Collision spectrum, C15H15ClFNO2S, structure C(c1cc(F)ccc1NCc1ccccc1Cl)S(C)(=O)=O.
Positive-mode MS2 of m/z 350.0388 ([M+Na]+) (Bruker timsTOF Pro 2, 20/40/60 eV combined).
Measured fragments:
strong (>30%): 136.057 [C8H7FN+] 248.064 [C14H12ClFN+] 270.047 [C14H11ClFNNa+]
medium (5-30%): 102.982 [CH4NaO2S+] 109.045 [C7H6F+] 125.014 [C7H6Cl+] 125.017 127.010 212.091 350.033
weak (<5%): 123.046 135.050 165.069 198.071 [C13H9FN+] 212.086 [C14H11FN+] 249.061 [C13H12FNOS+]
CCS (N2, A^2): 172.8
